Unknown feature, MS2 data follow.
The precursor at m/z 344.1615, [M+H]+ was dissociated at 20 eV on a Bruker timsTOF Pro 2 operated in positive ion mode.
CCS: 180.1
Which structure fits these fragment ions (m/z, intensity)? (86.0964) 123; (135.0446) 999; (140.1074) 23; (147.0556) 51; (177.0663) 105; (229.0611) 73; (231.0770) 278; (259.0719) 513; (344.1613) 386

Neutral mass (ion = [M+H]+): 344.1615 - 1.0073 = 343.1542 Da.
Mass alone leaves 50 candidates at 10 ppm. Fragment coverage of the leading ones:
C11H21N9O2S +1.0 ppm, 100%
C16H26NO5P -1.9 ppm, 100%
C18H21N3O4 +3.0 ppm, 100%
Parsimony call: C18H21N3O4 (+3.0 ppm, RDBE 10) beats C11H21N9O2S, which covers the fragments equally but needs more heteroatom kinds.
Explaining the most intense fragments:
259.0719 C13H11N2O4+, loss of C5H11N
231.0770 C12H11N2O3+, loss of C6H11NO
229.0611 C12H9N2O3+, loss of C6H13NO
177.0663 C9H9N2O2+, loss of C9H13NO2
147.0556 C8H7N2O+, loss of C10H15NO3
135.0446 C8H7O2+, loss of C10H15N3O2; methylenedioxybenzyl or methoxybenzoyl
86.0964 C5H12N+, loss of C13H10N2O4
Candidate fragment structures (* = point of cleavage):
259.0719 *C(=O)CC(*)c1nc(Cc2ccc3c(c2)OCO3)no1
135.0446 *Cc1ccc2c(c1)OCO2
86.0964 *CN(*)CC(C)C
Identified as CC(C)CN1CC(c2nc(Cc3ccc4c(c3)OCO4)no2)CC1=O (molecular formula C18H21N3O4).
